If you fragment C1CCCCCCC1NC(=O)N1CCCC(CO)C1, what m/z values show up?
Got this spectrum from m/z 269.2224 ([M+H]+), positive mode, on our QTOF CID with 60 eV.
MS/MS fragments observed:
HIGH, > 30 %: 98.097 [C6H12N+], 116.108 [C6H14NO+], 70.065 [C4H8N+], 79.054 [C6H7+]
MID, 5–30 %: 81.070 [C6H9+], 69.070 [C5H9+], 83.073 [C5H9N+], 77.038 [C6H5+]
CCS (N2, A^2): 169.0
